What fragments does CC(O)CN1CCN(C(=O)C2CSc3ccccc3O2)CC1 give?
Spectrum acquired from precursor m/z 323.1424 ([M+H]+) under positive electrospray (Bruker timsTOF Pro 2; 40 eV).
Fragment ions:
s (> 30 %): 124.0765 [C7H10NO+] 151.0218 [C8H7OS+] 156.1027 [C8H14NO2+] 181.1344 [C10H17N2O+] 199.1450 [C10H19N2O2+]
m (5–30 %): 123.0272 [C7H7S+] 127.1237 [C7H15N2+] 138.0922 [C8H12NO+]
